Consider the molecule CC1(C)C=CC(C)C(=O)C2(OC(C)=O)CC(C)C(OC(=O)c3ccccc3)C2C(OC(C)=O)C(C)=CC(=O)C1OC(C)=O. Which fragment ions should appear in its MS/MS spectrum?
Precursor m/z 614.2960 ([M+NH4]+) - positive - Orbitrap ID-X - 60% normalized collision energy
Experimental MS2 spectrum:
- strong (> 30 %): 83.049 [C5H7O+] 105.033 [C7H5O+] 187.112
- medium (5–30 %): 67.054 105.070 [C8H9+] 133.101 [C10H13+] 143.086 145.101 157.101 158.109 159.080 [C11H11O+] 213.128
